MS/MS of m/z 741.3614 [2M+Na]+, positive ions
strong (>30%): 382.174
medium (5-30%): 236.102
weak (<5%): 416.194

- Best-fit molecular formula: C19H25N3O4
- Present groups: amide; imide; urea; benzene ring
- Name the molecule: N-(6,7-dimethyl-2,3-dihydro-1-benzofuran-3-yl)-4-(4,4-dimethyl-2,5-dioxoimidazolidin-1-yl)butanamide
- Best-matching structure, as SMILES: Cc1ccc2c(c1C)OCC2NC(=O)CCCN1C(=O)NC(C)(C)C1=O
- MS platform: Bruker timsTOF Pro 2
- Collision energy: stepped 20/40/60 eV
- Collision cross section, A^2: 280.1
